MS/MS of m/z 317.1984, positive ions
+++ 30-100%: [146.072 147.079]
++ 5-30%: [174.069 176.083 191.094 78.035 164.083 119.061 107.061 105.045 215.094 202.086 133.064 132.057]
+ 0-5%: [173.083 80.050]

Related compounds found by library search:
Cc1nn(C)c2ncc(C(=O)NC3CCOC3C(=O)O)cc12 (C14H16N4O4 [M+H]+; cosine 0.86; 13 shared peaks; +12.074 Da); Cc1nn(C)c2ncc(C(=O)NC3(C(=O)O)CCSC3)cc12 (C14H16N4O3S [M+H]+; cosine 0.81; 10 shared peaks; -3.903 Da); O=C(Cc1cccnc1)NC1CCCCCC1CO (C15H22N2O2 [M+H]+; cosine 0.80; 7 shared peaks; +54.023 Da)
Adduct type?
[M+H]+
Molecular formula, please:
C17H24N4O2
Any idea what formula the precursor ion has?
C17H25N4O2+
Identify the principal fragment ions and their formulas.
176.083 C9H10N3O+, 174.069 C9H8N3O+, 146.072 C8H8N3+
What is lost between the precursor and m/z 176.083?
C8H15NO
Any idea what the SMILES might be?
COC1C(C)C(NC(=O)c2cnc3c(c2)c(C)nn3C)C1(C)C
Which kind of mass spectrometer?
Bruker timsTOF Pro 2
Energy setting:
60 eV
CCS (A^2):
184.8
